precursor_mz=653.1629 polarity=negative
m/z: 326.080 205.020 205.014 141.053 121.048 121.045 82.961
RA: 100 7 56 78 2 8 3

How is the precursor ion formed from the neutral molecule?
[2M-H]-
Suggest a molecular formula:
C14H15F2N3O2S
Interpreted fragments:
205.014 C8H7F2O2S-
What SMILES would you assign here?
O=S(=O)(Cc1ccc(C(F)F)cc1)Cc1nc(C2CC2)n[nH]1
MS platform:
Bruker timsTOF Pro 2
CE:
stepped 20/40/60 eV
CCS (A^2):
244.7
